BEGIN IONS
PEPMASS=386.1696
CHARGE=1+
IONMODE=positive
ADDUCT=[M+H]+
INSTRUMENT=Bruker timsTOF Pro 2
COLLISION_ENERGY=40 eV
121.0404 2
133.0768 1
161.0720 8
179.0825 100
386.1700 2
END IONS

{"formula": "C18H22F3N3O3", "smiles": "O=C(COC(=O)c1ccc(NC2CC2)nc1)NC1CCCC(C(F)(F)F)C1", "name": "{[3-(trifluoromethyl)cyclohexyl]carbamoyl}methyl 6-(cyclopropylamino)pyridine-3-carboxylate"}
